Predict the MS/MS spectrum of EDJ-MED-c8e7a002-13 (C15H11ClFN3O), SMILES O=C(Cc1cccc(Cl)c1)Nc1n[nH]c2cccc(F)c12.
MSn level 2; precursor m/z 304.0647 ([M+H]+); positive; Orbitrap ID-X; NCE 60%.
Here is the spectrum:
large (>30%): 125.015 [C7H6Cl+]; 152.062 [C7H7FN3+]. medium (5-30%): 83.029; 105.044; 110.040; 125.051. small (<5%): 89.038 [C7H5+]; 98.040; 111.048; 124.056; 132.056 [C7H6N3+]; 150.066; 160.062.
